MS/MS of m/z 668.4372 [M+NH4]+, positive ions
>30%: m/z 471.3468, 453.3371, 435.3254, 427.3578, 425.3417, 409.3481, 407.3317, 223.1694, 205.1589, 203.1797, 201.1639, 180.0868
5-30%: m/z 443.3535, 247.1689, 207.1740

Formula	C36H58O10
Precursor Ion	C36H62NO10+
Fragments	453.3371 C30H45O3+; 407.3317 C29H43O+; 205.1589 C14H21O+
Np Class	Terpenoids / Triterpenoids / Oleanane triterpenoids
Groups	ester; alcohol; glycoside
Smiles	CC1(C)CCC2(C(=O)OC3OC(CO)C(O)C(O)C3O)CCC3(C)C(=CCC4C5(C)CC(O)C(O)C(C)(C)C5CCC43C)C2C1O
Name	Arjunetin
Instrument	Orbitrap ID-X
Collision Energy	NCE 15%
